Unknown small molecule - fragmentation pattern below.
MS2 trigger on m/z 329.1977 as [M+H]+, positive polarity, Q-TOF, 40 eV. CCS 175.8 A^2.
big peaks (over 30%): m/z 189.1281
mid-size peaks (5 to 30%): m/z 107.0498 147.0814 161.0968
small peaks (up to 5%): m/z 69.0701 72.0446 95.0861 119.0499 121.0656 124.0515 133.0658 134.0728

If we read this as [M+H]+, the neutral should be 329.1977 - 1.0073 = 328.1904 Da.
30 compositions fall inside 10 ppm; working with C18H24N4O2 (+1.5 ppm; RDBE 9).
The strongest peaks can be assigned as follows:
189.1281 C13H17O+, loss of C5H8N4O
161.0968 C11H13O+, loss of C7H12N4O
147.0814 C10H11O+, loss of C8H14N4O
133.0658 C9H9O+, loss of C9H16N4O
107.0498 C7H7O+, loss of C11H18N4O
With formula C18H24N4O2, the structure that explains the spectrum is CCC(NC(=O)CCn1cncn1)c1ccc2c(c1)CC(C)(C)O2.
